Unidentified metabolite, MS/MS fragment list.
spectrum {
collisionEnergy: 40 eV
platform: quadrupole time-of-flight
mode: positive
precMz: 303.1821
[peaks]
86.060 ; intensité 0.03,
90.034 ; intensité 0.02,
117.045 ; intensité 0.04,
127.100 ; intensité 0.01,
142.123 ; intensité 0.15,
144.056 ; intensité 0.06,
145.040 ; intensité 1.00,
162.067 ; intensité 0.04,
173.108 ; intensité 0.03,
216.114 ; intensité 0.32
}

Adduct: [M+H]+
Neutral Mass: 302.1743
Precursor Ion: C16H23N4O2+
Fragments: 216.114 C12H14N3O+; 162.067 C8H8N3O+; 145.040 C8H5N2O+; 144.056 C8H6N3+; 142.123 C8H16NO+; 117.045 C7H5N2+; 86.060 C4H8NO+
Neutral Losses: C4H9NO (morpholine) to 216.114
Formula: C16H22N4O2
Rdbe: 8
Groups: amide; tertiary amine; pyridine; morpholine; pyrazole
Smiles: CC(C)(CN1CCOCC1)NC(=O)c1cnn2ccccc12
